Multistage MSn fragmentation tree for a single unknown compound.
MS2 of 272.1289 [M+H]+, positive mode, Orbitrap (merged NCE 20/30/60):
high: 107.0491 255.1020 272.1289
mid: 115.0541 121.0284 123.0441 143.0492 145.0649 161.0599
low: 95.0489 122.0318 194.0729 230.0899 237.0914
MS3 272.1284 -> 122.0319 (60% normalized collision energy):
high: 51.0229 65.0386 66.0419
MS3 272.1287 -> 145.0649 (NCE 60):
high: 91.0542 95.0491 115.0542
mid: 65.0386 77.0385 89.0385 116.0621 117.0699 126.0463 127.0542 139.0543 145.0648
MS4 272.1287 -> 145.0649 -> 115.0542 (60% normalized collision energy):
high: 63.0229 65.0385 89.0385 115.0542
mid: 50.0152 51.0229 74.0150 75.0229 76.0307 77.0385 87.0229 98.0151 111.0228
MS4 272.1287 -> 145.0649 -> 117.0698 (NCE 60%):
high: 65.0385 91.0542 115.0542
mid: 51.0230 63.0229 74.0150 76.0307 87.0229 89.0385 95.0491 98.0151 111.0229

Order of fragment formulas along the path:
C16H18NO3+ -(C6H9NO2)-> C10H9O+ -(CH2O)-> C9H7+
C16H18NO3+ -(C6H9NO2)-> C10H9O+ -(CO)-> C9H9+
Question: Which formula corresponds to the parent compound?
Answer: C16H17NO3
Question: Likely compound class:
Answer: Benzylisoquinolines
Question: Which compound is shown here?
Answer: Norcoclaurine
Question: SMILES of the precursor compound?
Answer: Oc1ccc(CC2NCCc3cc(O)c(O)cc32)cc1
